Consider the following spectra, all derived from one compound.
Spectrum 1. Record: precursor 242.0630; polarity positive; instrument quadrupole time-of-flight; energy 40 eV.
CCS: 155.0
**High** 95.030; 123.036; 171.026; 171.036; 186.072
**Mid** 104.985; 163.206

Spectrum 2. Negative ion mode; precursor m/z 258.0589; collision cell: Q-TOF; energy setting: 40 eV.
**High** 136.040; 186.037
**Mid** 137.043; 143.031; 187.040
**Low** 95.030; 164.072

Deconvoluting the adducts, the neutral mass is 259.0663 from 242.0630 as [M+H-H2O]+; 259.0662 from 258.0589 as [M-H]-.
1. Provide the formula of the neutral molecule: C11H11F2NO4
2. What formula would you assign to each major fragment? from the [M+H-H2O]+ precursor, 186.072 C9H10F2NO+; 171.026 C8H5F2O2+
3. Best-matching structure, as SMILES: O=C(O)CCNC(=O)c1cccc(OC(F)F)c1
4. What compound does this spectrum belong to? 3-{[3-(difluoromethoxy)phenyl]formamido}propanoic acid
